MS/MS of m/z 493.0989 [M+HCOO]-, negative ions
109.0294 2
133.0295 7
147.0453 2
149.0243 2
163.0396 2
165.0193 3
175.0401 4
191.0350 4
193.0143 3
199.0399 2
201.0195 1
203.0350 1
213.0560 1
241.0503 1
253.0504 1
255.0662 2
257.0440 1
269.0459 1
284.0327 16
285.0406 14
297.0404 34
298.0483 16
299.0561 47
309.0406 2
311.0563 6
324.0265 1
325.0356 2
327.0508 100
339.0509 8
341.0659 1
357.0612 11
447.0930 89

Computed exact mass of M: 448.1006
So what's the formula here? C21H20O11
Fragment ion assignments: 447.0930 C21H19O11-, 327.0508 C17H11O7-, 299.0561 C16H11O6-
Neutral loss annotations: CH2O2 (formic acid from the adduct) to 447.0930
Natural-product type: Shikimates and Phenylpropanoids; Flavonoids
Inferred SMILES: O=c1cc(-c2ccc(O)c(O)c2)oc2c(C3OC(CO)C(O)C(O)C3O)c(O)cc(O)c12
Name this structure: Orientin
It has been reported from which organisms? Passiflora incarnata, Vitex polygama, Trollius chinensis, Retama sphaerocarpa and others
Instrument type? Orbitrap ID-X
CE: merged NCE 15/20/60
